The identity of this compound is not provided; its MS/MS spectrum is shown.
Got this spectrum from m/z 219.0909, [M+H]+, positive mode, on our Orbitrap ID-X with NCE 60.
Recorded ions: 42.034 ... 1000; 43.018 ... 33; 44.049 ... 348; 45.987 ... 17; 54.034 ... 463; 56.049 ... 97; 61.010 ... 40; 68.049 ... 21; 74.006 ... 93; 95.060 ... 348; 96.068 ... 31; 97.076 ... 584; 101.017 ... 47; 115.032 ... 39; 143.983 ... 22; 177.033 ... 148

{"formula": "C7H14N4O2S", "smiles": "c1(S(=O)(=O)NCCN)cn(C)c(C)n1"}
